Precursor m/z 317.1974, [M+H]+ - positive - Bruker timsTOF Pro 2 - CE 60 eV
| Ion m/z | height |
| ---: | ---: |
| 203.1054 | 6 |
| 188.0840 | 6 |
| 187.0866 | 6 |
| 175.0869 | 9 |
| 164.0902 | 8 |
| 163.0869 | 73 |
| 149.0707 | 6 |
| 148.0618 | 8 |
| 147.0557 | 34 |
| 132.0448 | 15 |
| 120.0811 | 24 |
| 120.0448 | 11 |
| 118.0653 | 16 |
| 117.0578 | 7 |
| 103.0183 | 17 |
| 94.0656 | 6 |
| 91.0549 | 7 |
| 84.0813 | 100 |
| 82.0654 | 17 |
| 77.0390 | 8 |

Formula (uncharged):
C17H24N4O2
Annotated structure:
C1CN(C2CCCN(C)C2=O)CCN1c1ccc(C(N)=O)cc1
